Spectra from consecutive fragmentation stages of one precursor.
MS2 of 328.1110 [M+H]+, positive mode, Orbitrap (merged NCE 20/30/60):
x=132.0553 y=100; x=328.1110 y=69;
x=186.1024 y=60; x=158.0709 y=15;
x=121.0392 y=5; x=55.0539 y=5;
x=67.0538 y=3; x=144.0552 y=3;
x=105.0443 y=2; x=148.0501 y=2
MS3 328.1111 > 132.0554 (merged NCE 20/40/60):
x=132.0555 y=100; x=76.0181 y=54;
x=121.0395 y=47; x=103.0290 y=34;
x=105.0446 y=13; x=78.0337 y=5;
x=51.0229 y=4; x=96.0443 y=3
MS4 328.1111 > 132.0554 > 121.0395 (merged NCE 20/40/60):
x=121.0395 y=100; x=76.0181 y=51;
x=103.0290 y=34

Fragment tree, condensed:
C17H18N3O2S+ -(C10H12O2S)-> C7H6N3+
Q: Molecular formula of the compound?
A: C17H17N3O2S
Q: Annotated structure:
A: N#Cc1cccc(N2CCC(S(=O)(=O)c3ccccc3)CC2)n1
